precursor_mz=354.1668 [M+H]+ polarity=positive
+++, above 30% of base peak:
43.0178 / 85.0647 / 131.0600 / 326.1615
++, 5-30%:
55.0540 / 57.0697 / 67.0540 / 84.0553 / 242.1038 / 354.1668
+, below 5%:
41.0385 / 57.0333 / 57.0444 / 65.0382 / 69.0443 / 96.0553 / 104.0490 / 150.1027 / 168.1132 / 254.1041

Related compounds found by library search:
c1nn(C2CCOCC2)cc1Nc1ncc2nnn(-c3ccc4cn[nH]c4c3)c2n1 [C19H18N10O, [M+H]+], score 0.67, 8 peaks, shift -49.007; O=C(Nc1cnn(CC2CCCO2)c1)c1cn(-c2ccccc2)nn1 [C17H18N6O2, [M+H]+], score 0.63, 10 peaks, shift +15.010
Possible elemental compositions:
C22H21F2NO (+1.1 ppm), C17H19N7O2 (-1.4 ppm), C10H24FN9S2 (+4.3 ppm); 28 CHNOPSFCl formulas within 5 ppm
Formula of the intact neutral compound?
C17H19N7O2
Ring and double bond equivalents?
12
Functional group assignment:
amide, benzene ring, pyrazole
Tentative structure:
O=C(Cc1ccc(-n2cnnn2)cc1)Nc1cnn(CC2CCCO2)c1
Instrument:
Orbitrap ID-X
CE:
merged NCE 15/20/60
